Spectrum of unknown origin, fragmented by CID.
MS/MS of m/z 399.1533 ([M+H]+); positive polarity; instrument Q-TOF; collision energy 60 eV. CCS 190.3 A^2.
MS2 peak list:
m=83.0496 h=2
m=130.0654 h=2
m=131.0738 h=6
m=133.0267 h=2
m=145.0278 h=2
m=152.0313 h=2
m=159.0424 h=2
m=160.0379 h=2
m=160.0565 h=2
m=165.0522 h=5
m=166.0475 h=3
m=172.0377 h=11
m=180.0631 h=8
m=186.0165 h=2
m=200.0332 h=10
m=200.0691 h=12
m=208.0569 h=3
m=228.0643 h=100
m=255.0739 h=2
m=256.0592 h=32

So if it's [M+H]+, the molecule itself is 399.1533 - 1.0073 = 398.1460 Da.
142 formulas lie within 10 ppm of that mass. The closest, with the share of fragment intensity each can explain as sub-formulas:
C14H19FN8O5 -0.6 ppm, 99%
C19H21F3N2O4 +1.7 ppm, 100%
C15H23N6O5P -1.8 ppm, 99%
C16H23ClN6O4 -2.3 ppm, 99%
C17H18N8O4 +2.3 ppm, 100%
In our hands C19H21F3N2O4 and C17H18N8O4 covered the product ions equally; we went with C19H21F3N2O4 (+1.7 ppm, RDBE 9).
Interpretation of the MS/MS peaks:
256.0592 C12H9F3NO2+, loss of C7H13NO2
228.0643 C11H9F3NO+, loss of C8H13NO3
200.0691 C10H9F3N+, loss of C9H13NO4
172.0377 C8H5F3N+, loss of C11H17NO4
Structural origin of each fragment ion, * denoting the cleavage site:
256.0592 *C(=O)c1cc(N2CCCC2=O)cc(C(F)(F)F)c1
228.0643 *c1cc(N2CCCC2=O)cc(C(F)(F)F)c1
The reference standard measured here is 1-(3-{2,9-dioxa-6-azaspiro[4.5]decane-6-carbonyl}-5-(trifluoromethyl)phenyl)pyrrolidin-2-one, C19H21F3N2O4, O=C1CCCN1c1cc(C(=O)N2CCOCC23CCOC3)cc(C(F)(F)F)c1.
